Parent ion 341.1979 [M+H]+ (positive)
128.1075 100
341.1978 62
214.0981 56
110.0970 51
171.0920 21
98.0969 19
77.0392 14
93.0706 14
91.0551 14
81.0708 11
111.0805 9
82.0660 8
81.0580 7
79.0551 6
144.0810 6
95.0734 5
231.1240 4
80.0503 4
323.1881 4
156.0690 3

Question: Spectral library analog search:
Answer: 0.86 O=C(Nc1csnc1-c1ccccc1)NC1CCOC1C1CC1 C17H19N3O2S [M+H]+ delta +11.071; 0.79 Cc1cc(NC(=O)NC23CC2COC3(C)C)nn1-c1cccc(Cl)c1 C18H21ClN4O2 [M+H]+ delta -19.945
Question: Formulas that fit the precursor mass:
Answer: C19H24N4O2 (+2.1 ppm), C15H29FO7 (+2.6 ppm), C18H29ClN2O2 (-3.3 ppm), C19H32OS2 (+3.4 ppm), C16H25F5N2 (-9.3 ppm); 39 CHNOPSFCl formulas within 10 ppm
Question: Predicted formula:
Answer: C19H24N4O2
Question: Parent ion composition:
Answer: C19H25N4O2+
Question: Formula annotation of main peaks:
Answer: 214.0981 C12H12N3O+, 171.0920 C11H11N2+, 128.1075 C7H14NO+, 110.0970 C7H12N+, 98.0969 C6H12N+, 93.0706 C7H9+, 91.0551 C7H7+, 77.0392 C6H5+
Question: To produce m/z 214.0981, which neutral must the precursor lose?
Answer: C7H13NO
Question: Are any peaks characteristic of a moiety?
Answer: 91.0551 = benzyl/tropylium; 77.0392 = phenyl
Question: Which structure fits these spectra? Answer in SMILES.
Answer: O=C(NCCc1ccc(-n2cccn2)cc1)NC1CCOC1C1CC1
Question: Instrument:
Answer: Bruker timsTOF Pro 2
Question: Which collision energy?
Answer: stepped 20/40/60 eV
Question: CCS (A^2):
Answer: 175.4
